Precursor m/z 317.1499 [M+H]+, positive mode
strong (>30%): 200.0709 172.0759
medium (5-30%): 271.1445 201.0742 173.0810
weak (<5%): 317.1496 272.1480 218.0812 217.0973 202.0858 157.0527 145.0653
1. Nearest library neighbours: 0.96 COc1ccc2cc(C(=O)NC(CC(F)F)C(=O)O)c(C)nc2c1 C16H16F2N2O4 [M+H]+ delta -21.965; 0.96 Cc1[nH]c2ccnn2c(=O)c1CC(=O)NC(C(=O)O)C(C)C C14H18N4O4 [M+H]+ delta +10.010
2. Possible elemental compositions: C8H22FN6O4P (+0.6 ppm), C17H20N2O4 (+1.0 ppm), C13H24F3O3P (+3.5 ppm), C10H25FN4O2S2 (+7.4 ppm), C13H16N8O2 (+9.5 ppm); 46 CHNOPSFCl formulas within 10 ppm
3. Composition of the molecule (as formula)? C17H20N2O4
4. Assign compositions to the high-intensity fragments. 271.1445 C16H19N2O2+; 200.0709 C12H10NO2+; 172.0759 C11H10NO+; 157.0527 C10H7NO+
5. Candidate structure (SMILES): c12cc(OC)ccc1cc(C(=O)NC(C(=O)O)C(C)C)c(C)n2
6. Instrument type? Bruker timsTOF Pro 2
7. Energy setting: 40 eV
8. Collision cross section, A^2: 180.1
